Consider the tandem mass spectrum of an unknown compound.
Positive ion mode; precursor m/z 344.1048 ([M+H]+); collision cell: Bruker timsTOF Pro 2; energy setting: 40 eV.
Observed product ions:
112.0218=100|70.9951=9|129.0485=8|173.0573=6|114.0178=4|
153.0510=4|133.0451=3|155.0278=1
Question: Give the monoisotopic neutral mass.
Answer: 343.0966
Question: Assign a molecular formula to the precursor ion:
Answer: C15H17F3N3OS+
Question: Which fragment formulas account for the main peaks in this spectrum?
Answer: 173.0573 C9H8F3+, 129.0485 C5H9N2S+, 112.0218 C5H6NS+
Question: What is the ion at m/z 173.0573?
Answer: C9H8F3+
Question: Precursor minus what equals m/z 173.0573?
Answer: C6H9N3OS
Question: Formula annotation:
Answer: C15H16F3N3OS
Question: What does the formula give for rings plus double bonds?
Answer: 8
Question: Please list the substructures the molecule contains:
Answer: urea; benzene ring; thiazole; trifluoromethyl
Question: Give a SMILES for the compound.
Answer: Cc1nc(CNC(=O)NC(C)c2ccccc2C(F)(F)F)cs1
Question: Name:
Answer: 3-[(2-methyl-1,3-thiazol-4-yl)methyl]-1-{1-[2-(trifluoromethyl)phenyl]ethyl}urea
